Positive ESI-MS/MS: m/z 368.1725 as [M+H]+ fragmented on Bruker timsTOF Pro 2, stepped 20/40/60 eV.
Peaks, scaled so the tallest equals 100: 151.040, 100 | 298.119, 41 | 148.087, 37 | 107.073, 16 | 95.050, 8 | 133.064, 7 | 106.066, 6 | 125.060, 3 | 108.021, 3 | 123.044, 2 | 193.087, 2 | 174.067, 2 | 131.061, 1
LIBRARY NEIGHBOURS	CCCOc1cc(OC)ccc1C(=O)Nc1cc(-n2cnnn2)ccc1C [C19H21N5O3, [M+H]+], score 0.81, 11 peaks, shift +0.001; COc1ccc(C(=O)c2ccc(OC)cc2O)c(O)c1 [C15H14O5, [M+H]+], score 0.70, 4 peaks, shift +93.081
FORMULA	C19H21N5O3
SMILES	COc1ccc(C(=O)Nc2cc(-n3cnnn3)ccc2C)c(OC(C)C)c1
